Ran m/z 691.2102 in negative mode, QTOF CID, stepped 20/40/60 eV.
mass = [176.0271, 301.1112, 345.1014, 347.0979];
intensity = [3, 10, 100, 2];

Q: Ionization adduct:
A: [2M-H]-
Q: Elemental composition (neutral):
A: C18H19ClN2O3
Q: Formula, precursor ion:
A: C36H37Cl2N4O6-
Q: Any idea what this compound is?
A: 2-[1-(6-chloro-2-methylquinoline-8-carbonyl)piperidin-4-yl]acetic acid
Q: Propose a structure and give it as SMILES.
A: C(=O)(O)CC1CCN(C(=O)c2cc(Cl)cc3ccc(C)nc23)CC1
